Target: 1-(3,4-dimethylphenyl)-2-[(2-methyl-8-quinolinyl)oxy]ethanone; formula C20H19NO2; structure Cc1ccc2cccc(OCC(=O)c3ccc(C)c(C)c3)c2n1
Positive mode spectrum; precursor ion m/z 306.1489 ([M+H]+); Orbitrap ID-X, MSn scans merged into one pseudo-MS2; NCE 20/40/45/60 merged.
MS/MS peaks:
77.0385;7
89.0385;7
90.0463;5
91.0541;6
95.0491;3
103.0541;10
105.0697;2
115.0542;3
119.0854;15
130.0651;57
131.0729;75
133.0647;5
144.0807;4
159.0678;100
172.0757;12
306.1493;68
